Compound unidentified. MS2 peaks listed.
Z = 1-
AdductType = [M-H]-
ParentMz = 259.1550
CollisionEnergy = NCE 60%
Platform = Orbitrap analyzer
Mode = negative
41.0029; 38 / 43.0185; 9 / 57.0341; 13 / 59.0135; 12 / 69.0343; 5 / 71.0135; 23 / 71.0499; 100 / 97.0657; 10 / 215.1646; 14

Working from [M-H]-: M = 259.1550 + 1.0073 = 260.1623 Da.
Candidates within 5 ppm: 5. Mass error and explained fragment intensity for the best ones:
C13H24O5 -0.4 ppm, 100%
C7H17FN10 +0.4 ppm, 0%
C9H20F4N4 -0.5 ppm, 0%
C14H28S2 -3.7 ppm, 0%
C14H25FOS +4.9 ppm, 78%
The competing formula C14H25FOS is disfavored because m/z 71.0135, explained by C13H24O5 as C3H3O2-, is not a subformula ion of it.
Chosen: C13H24O5. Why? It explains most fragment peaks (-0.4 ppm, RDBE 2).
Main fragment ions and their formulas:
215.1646 C12H23O3-, loss of carbon dioxide (CO2)
71.0499 C4H7O-, loss of C9H16O4
71.0135 C3H3O2-, loss of C10H20O3
57.0341 C3H5O-, loss of C10H18O4
41.0029 C2HO-, loss of C11H22O4
Product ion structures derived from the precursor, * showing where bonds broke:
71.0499 *CCC(C)O
71.0135 *CCC(=O)O
57.0341 *CC(C)O
Q: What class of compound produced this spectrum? Organic acids and derivatives > Hydroxy acids and derivatives > Medium-chain hydroxy acids and derivatives
Note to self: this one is CC(O)CCCCCCC(CCC(=O)O)C(=O)O, C13H24O5.
Isomers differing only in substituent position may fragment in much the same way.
